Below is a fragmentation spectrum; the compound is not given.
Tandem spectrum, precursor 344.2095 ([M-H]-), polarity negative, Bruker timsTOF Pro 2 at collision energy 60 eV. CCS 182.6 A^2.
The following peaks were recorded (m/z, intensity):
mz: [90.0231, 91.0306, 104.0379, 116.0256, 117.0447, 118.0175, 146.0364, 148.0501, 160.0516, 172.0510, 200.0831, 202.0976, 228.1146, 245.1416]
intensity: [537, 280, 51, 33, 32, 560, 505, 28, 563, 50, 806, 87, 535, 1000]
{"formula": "C18H27N5O2", "groups": "amide; nitrile; urea; piperidine", "smiles": "CC(NC(=O)NC(C)(C)C)C1CCCN(C(=O)c2c[nH]c(C#N)c2)C1"}
